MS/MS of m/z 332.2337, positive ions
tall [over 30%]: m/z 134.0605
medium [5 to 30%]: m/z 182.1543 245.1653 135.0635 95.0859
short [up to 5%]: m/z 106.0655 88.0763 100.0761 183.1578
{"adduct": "[M+H]+", "formula": "C19H29N3O2", "precursor_ion": "C19H30N3O2+", "fragments": "245.1653 C15H21N2O+, 182.1543 C11H20NO+, 134.0605 C8H8NO+, 106.0655 C7H8N+, 95.0859 C7H11+", "neutral_losses": "C4H9NO (morpholine) to 245.1653", "smiles": "NC(=O)c1cccc(CNCC2(N3CCOCC3)CCCCC2)c1", "instrument": "Bruker timsTOF Pro 2", "collision_energy": "40 eV", "ccs": "176.6"}
